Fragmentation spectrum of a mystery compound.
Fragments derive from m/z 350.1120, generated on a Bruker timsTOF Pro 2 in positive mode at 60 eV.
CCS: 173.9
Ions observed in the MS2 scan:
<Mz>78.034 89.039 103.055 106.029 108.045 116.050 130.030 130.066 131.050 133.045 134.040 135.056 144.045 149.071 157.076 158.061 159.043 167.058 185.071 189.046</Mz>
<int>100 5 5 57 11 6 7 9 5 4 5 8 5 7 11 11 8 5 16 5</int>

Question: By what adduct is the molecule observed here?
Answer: [M+H]+
Question: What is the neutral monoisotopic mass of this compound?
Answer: 349.1038
Question: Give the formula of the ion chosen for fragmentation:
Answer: C17H15F3N3O2+
Question: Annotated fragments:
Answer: 185.071 C11H9N2O+; 106.029 C6H4NO+; 78.034 C5H4N+
Question: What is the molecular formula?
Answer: C17H14F3N3O2
Question: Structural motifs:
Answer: amide, lactam, benzene ring, pyridine, piperazine, trifluoromethyl
Question: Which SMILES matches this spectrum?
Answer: O=C1NCCN(C(=O)c2cccnc2)C1c1ccccc1C(F)(F)F
